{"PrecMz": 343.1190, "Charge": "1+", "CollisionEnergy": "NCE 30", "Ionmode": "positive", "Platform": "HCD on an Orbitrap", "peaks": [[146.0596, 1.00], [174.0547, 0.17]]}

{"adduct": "[M+H]+", "formula": "C20H14N4O2", "smiles": "CCc1nc2cc(-c3noc(-c4nccc5ccccc45)n3)ccc2o1"}
